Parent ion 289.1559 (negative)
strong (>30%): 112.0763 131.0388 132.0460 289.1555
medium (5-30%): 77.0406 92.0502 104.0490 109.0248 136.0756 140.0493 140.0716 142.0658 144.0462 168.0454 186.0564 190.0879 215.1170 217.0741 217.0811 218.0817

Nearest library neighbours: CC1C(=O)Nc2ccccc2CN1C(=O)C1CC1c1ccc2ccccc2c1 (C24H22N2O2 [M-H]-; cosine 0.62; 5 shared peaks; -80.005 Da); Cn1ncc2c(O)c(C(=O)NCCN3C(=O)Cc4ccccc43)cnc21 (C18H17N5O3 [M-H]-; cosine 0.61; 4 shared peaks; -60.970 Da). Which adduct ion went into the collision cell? [M-H]-. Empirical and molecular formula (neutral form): C16H22N2O3. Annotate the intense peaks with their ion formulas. 132.0460 C8H6NO-, 131.0388 C8H5NO-, 112.0763 C6H10NO-. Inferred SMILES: COCc1ccccc1NC(=O)C1CC(=O)N(C(C)C)C1. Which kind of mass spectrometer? Bruker timsTOF Pro 2. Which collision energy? 40 eV. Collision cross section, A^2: 184.4.
